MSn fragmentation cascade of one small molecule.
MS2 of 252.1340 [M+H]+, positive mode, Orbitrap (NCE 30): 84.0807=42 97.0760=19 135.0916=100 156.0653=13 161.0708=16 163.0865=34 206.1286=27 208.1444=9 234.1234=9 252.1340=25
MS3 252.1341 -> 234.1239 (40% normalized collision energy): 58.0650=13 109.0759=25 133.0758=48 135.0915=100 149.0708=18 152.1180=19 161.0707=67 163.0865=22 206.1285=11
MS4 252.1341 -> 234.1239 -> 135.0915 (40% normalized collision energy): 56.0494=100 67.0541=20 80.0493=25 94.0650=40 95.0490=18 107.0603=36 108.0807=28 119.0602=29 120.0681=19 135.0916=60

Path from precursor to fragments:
C12H18N3O3+ -(H2O)-> C12H16N3O2+ -(C4H5NO2)-> C8H11N2+
Formula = C12H17N3O3
Smiles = CCN1C(=O)CC(C(=O)O)C1c1cnn(C)c1C
